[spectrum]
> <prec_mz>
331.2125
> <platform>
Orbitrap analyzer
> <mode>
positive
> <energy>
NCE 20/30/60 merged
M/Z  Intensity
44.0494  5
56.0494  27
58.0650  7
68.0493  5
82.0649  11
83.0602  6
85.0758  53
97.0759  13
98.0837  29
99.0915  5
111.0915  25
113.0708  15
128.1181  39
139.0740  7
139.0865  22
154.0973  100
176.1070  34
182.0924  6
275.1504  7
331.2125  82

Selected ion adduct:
[M+H]+
Precursor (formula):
C18H27N4O2+
Formula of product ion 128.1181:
C6H14N3+
Anyone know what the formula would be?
C18H26N4O2
Structural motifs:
lactam, tertiary amine, urea, benzene ring, piperazine
Molecular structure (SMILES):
O=C(Nc1ccc(C(C)(C)C)cc1)N1CC(N2CCNC(=O)C2)C1
Identify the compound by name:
N-(4-Tert-butylphenyl)-3-(3-oxopiperazin-1-yl)azetidine-1-carboxamide
